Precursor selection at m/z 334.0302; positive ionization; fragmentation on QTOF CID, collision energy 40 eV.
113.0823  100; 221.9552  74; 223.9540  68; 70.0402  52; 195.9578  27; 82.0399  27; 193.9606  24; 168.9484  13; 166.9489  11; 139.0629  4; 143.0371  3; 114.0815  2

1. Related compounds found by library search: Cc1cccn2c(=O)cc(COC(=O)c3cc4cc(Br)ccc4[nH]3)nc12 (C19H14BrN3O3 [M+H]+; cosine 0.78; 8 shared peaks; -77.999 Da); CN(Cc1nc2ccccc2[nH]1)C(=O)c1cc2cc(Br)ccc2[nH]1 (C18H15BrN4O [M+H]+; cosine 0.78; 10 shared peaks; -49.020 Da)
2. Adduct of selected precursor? [M+H]+
3. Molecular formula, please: C13H12BrN5O
4. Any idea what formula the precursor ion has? C13H13BrN5O+
5. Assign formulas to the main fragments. 221.9552 C9H5BrNO+; 193.9606 C8H5BrN+; 113.0823 C4H9N4+; 82.0399 C3H4N3+; 70.0402 C2H4N3+
6. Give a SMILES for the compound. CN(Cc1nnc[nH]1)C(=O)c1cc2cc(Br)ccc2[nH]1
